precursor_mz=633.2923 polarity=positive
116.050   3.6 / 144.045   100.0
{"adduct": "[2M+H]+", "formula": "C17H20N2O4", "smiles": "O=C(O)CCN(C(=O)c1ccc2[nH]ccc2c1)C1CCOCC1", "instrument": "Bruker timsTOF Pro 2", "collision_energy": "60 eV", "ccs": "246.0"}
